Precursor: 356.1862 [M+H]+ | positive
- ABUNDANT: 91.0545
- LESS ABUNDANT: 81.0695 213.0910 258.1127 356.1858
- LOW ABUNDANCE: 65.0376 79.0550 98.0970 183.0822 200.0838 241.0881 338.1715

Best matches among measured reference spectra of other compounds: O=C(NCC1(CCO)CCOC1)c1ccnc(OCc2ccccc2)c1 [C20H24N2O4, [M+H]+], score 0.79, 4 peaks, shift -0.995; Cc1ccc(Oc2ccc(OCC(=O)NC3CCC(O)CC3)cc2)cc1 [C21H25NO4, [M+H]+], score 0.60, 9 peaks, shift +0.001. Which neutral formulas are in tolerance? C14H31ClN3O3P (-0.7 ppm), C21H25NO4 (+1.6 ppm), C15H34NO2PS2 (+5.8 ppm), C14H30FN3O2S2 (+7.3 ppm), C17H21N7O2 (+9.2 ppm); 43 CHNOPSFCl formulas within 10 ppm. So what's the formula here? C21H25NO4. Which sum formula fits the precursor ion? C21H26NO4+. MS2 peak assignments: 258.1127 C15H16NO3+, 213.0910 C14H13O2+, 91.0545 C7H7+. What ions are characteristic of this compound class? 91.0545 = benzyl/tropylium. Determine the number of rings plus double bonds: 10. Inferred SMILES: O=C(COc1ccc(OCc2ccccc2)cc1)NC1CCC(O)CC1. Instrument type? Bruker timsTOF Pro 2. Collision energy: 20/40/60 eV combined. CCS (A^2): 200.8.
